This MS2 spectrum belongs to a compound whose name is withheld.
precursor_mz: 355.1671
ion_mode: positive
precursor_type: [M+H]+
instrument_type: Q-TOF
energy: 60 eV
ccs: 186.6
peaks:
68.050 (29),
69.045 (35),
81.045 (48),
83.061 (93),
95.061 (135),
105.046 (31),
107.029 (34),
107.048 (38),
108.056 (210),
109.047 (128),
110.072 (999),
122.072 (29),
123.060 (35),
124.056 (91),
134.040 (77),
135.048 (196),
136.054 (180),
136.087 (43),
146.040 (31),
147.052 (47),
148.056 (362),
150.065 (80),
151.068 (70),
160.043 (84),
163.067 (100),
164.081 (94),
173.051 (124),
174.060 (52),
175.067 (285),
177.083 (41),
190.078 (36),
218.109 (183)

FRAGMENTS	175.067 C10H8FN2+; 110.072 C5H8N3+; 108.056 C5H6N3+
FORMULA	C18H19FN6O
RDBE	12
GROUPS	lactam, benzene ring, pyrazole, aryl fluoride
SMILES	Cc1cc(F)ccc1-n1ccc(NC2CCN(c3cnn(C)c3)C2=O)n1
